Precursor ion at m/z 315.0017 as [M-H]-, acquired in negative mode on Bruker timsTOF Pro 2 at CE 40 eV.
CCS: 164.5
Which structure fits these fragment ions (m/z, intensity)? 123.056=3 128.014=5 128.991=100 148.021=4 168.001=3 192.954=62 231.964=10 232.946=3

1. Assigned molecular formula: C12H10ClFN2O3S
2. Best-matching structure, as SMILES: O=S(=O)(Cc1nc(C2CC2)no1)c1ccc(F)c(Cl)c1
